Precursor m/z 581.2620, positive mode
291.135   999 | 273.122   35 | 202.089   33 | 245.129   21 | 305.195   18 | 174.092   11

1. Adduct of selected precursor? [2M+H]+
2. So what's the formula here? C15H18N2O4
3. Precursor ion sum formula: C30H37N4O8+
4. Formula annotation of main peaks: 291.135 C15H19N2O4+; 273.122 C15H17N2O3+
5. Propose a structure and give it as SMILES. CC(NC(=O)Cc1ccc(N2CCCC2=O)cc1)C(=O)O
6. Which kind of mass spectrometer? Bruker timsTOF Pro 2
7. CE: 20 eV
8. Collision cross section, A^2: 232.1
